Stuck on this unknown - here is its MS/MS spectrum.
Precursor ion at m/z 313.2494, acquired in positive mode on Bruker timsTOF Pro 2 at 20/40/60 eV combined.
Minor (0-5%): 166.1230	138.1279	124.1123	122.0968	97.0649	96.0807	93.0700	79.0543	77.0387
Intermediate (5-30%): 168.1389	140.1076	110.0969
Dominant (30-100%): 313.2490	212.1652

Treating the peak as [M+H]+ leaves a neutral of 313.2494 - 1.0073 = 312.2421 Da.
Mass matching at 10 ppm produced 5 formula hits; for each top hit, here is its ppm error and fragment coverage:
C17H32N2O3 +2.7 ppm, 98%
C15H29FN6 -5.3 ppm, 10%
C17H32F4 -6.1 ppm, 0%
Assigning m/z 212.1652 as C12H22NO2+ works for C17H32N2O3; the same peak has no subformula in C15H29FN6.
The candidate C17H32N2O3 wins on explained fragment intensity; error +2.7 ppm, RDBE 3.
Explaining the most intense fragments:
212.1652 C12H22NO2+, loss of C5H11NO
168.1389 C10H18NO+, loss of C7H15NO2
140.1076 C8H14NO+, loss of C9H19NO2
110.0969 C7H12N+, loss of C10H21NO3
97.0649 C6H9O+, loss of C11H24N2O2
Substructure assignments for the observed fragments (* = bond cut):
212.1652 *C(C)N1CCC2(CC1)C(O)CC2OCC
140.1076 *C1CC(O)C12CCN(*)CC2
Best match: CCOC1CC(O)C12CCN(C(C)C(=O)N(C)C(C)C)CC2 [C17H32N2O3]
